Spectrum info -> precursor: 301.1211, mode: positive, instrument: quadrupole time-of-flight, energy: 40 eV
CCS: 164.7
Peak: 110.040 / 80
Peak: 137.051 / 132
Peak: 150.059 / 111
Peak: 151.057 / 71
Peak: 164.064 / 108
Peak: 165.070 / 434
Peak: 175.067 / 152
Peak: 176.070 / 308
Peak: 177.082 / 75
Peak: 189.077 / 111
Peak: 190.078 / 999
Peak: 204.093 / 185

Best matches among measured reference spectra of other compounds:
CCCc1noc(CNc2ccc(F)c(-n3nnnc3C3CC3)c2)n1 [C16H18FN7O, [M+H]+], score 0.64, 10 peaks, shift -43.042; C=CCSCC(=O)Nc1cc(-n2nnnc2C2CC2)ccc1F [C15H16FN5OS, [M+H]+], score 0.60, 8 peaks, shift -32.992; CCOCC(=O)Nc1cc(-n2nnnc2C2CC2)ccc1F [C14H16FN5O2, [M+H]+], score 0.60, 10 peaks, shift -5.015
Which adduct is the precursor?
[M+H]+
Formulas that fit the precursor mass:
C14H13FN6O (+1.1 ppm), C12H18FN4O2P (-4.4 ppm), C9H13F5N6 (+5.5 ppm); 41 CHNOPSFCl formulas within 10 ppm
Anyone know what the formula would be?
C14H13FN6O
Identify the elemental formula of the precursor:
C14H14FN6O+
MS2 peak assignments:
175.067 C10H8FN2+, 110.040 C6H5FN+
SMILES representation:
Fc1ccc(NCc2ccon2)cc1-n1nnnc1C1CC1
